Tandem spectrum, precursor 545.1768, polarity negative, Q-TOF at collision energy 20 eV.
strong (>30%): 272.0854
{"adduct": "[2M-H]-", "neutral_mass": "273.0925", "formula": "C11H13F2N3O3", "rdbe": "6"}
